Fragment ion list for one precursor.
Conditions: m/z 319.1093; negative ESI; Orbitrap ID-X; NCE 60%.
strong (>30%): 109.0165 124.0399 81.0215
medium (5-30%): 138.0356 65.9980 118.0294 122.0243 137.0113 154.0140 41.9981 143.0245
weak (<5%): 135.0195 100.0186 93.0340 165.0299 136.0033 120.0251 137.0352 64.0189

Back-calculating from [M-H]-, 319.1093 + 1.0073 yields a neutral mass of 320.1166 Da.
29 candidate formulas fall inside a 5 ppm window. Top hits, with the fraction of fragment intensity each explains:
C10H18FN6O3P +1.2 ppm, 96%
C16H17FN2O4 -2.1 ppm, 100%
C9H14F2N8O3 +2.8 ppm, 96%
C16H17FN2O4 (-2.1 ppm, RDBE 9) gives the best fit to the product ions.
Product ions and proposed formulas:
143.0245 C8H3N2O-, loss of C8H13FO3
137.0113 C6H3NO3-, loss of C10H13FNO
135.0195 C6H3N2O2-, loss of C10H13FO2
124.0399 C6H6NO2-, loss of C10H10FNO2
122.0243 C6H4NO2-, loss of C10H12FNO2
118.0294 C7H4NO-, loss of C9H12FNO3
109.0165 C5H3NO2-, loss of C11H13FNO2
81.0215 C4H3NO-, loss of C12H13FNO3
41.9981 CNO-, loss of C15H16FNO3; cyanate
Conclusion: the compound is COc1ccc(C(C)NC(=O)c2c[nH]c(=O)cc2OC)cc1F, formula C16H17FN2O4.
